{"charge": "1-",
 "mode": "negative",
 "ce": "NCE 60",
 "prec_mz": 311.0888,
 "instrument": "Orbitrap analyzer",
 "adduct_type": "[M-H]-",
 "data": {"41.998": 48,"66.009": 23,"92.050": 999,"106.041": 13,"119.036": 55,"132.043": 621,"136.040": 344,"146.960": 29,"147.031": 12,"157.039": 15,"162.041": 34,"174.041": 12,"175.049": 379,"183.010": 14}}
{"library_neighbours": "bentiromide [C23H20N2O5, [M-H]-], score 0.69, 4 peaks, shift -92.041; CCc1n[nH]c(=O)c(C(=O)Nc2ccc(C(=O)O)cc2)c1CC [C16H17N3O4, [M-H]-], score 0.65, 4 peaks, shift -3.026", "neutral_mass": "312.0971", "formula": "C14H12N6O3", "precursor_ion": "C14H11N6O3-", "smiles": "c1cc(C(=O)O)ccc1NCc1cnc2[nH]c(N)nc(=O)c2n1"}
